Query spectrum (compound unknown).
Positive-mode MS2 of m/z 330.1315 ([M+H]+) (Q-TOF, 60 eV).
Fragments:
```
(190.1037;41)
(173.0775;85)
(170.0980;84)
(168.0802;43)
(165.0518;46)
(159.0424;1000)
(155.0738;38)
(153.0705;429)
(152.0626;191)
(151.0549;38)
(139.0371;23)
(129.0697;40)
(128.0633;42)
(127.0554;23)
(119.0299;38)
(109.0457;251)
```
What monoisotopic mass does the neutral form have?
329.1239
Elemental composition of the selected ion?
C16H19F3NO3+
Which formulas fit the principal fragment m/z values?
168.0802 C12H10N+; 159.0424 C8H6F3+; 129.0697 C10H9+
Composition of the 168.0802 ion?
C12H10N+
Neutral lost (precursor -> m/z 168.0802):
C4H9F3O3
Proposed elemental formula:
C16H18F3NO3
How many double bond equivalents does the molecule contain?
7
Does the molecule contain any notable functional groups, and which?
carboxylic acid; amide; benzene ring; trifluoromethyl
Top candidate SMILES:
c1cccc(C(F)(F)F)c1C1CCCC1NC(=O)C(C)C(=O)O
